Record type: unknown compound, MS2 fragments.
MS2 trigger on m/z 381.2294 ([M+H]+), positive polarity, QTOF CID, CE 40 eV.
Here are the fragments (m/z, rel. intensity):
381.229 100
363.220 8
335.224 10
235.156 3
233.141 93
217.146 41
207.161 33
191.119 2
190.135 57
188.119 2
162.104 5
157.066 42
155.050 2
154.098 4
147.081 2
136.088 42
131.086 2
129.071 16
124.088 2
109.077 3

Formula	C22H28N4O2
Smiles	C1CC(NC(=O)C2(O)CCc3ccccc3C2)CCN1c1cc(CC)ncn1
Name	N-[1-(6-ethylpyrimidin-4-yl)piperidin-4-yl]-2-hydroxy-1,2,3,4-tetrahydronaphthalene-2-carboxamide
